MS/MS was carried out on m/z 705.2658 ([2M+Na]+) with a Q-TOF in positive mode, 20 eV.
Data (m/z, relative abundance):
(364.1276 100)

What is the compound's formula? C18H19N3O4. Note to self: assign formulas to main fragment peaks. 364.1276 C18H19N3NaO4+.
